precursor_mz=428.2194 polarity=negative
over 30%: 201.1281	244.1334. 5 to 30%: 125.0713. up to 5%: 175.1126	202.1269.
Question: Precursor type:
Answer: [M+HCOO]-
Question: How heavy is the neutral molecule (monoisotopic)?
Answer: 383.2209
Question: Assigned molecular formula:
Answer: C22H29N3O3
Question: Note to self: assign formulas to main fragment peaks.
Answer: 244.1334 C15H18NO2-; 201.1281 C14H17O-; 125.0713 C6H9N2O-
Question: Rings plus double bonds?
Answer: 10
Question: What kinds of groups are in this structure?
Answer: amide, benzene ring
Question: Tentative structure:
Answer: CC(C)c1ccc2c(c1)C1(CCO2)CC1C(=O)NCCc1nc(C(C)C)no1
Question: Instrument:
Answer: Bruker timsTOF Pro 2
Question: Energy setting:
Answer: 40 eV
Question: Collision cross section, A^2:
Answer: 226.3
